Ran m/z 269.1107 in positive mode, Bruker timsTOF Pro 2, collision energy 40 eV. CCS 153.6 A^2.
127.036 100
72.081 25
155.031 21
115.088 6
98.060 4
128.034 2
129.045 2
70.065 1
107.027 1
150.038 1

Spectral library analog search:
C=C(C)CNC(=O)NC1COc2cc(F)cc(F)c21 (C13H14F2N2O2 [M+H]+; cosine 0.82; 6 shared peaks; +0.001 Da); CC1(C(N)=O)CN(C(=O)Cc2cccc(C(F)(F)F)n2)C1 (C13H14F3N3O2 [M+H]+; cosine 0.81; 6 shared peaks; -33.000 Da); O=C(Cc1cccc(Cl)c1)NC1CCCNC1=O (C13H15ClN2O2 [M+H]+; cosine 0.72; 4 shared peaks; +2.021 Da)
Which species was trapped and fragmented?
[M+H]+
Formula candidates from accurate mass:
C13H14F2N2O2 (+4.1 ppm), C10H21ClN2O2S (+8.2 ppm), C10H18F2N2O2S (-8.5 ppm), C6H11F3N8O (+9.8 ppm); 22 CHNOPSFCl formulas within 10 ppm
What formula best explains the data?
C13H14F2N2O2
Major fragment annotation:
155.031 C8H5F2O+; 127.036 C7H5F2+; 115.088 C5H11N2O+; 98.060 C5H8NO+; 72.081 C4H10N+
Give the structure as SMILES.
C=CCN(C)C(=O)NC1COc2cc(F)cc(F)c21
